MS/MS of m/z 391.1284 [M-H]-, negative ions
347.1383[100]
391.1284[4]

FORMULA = C22H20N2O5
PRECURSOR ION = C22H19N2O5-
GROUPS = lactone, phenol, alcohol, benzene ring, pyridine
SMILES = CCc1c2c(nc3ccc(O)cc13)-c1cc3c(c(=O)n1C2)COC(=O)C3(O)CC
NAME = 7-Ethyl-10-hydroxycamptothecin
INSTRUMENT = Orbitrap ID-X
COLLISION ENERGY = NCE 15
